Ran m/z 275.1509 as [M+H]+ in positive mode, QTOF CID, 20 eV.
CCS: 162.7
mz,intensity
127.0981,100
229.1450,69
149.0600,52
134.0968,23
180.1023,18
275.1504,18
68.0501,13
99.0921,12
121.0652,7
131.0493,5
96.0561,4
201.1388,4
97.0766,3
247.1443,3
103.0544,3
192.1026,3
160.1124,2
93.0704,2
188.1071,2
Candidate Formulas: C14H18N4O2 (+2.4 ppm), C11H22ClF3N2 (+4.6 ppm), C8H20F2N4O4 (-6.0 ppm); 13 CHNOPSFCl formulas within 10 ppm
Formula: C14H18N4O2
Neutral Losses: CH2O2 (formic acid (or H2O + CO)) to 229.1450
Smiles: Cc1ccccc1C(C(=O)O)N(C)Cc1cn(C)nn1
